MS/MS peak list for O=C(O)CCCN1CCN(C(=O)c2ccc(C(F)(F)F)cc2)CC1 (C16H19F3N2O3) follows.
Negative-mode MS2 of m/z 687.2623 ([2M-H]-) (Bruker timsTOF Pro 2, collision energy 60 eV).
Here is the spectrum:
over 30%	343.1272 [C16H18F3N2O3-]
5 to 30%	257.0911 [C12H12F3N2O-] 283.1069 [C14H14F3N2O-]
up to 5%	214.0475
